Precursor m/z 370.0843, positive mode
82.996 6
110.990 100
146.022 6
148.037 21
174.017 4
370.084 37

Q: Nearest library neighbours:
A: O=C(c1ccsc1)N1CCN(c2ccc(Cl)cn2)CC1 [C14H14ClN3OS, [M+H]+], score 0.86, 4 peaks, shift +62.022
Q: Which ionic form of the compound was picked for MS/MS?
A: [M+H]+
Q: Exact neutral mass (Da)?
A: 369.0759
Q: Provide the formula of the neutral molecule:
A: C16H14F3N3O2S
Q: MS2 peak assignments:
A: 148.037 C6H5F3N+; 146.022 C6H3F3N+; 110.990 C5H3OS+
Q: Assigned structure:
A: c1cscc1C(=O)N1CCN(C(=O)c2ccncc2C(F)(F)F)CC1
Q: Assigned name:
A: 1-(thiophene-3-carbonyl)-4-[3-(trifluoromethyl)pyridine-4-carbonyl]piperazine
Q: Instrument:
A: Bruker timsTOF Pro 2
Q: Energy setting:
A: 20/40/60 eV combined
Q: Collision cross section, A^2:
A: 181.1
